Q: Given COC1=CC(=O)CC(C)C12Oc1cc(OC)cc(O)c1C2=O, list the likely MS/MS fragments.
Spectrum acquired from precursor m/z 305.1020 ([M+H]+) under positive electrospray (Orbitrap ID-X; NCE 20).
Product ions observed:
{69.0334, 216}; {165.0547, 629}; {167.0339, 999}; {207.0655, 35}; {237.0758, 564}; {245.0810, 23}; {273.0760, 99}; {305.1020, 916}
